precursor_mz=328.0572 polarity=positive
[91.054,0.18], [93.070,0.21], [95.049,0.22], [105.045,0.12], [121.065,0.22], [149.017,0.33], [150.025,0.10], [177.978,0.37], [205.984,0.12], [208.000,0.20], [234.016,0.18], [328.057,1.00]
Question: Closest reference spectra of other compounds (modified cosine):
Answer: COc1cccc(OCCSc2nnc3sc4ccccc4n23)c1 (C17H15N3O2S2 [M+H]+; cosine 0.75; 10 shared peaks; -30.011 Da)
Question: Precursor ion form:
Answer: [M+H]+
Question: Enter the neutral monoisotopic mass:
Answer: 327.0500
Question: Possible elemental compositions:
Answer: C16H13N3OS2 (-0.2 ppm), C7H13F4N3O5S (-3.9 ppm), C11H8F3N7S (-4.5 ppm); 41 CHNOPSFCl formulas within 5 ppm
Question: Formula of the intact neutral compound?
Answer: C16H13N3OS2
Question: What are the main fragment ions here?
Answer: 208.000 C8H6N3S2+; 121.065 C8H9O+; 95.049 C6H7O+; 93.070 C7H9+; 91.054 C7H7+
Question: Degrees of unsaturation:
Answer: 12
Question: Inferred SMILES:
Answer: c1ccc(OCCSc2nnc3sc4ccccc4n23)cc1
Question: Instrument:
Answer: Orbitrap ID-X
Question: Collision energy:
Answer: NCE 20/45/60 merged
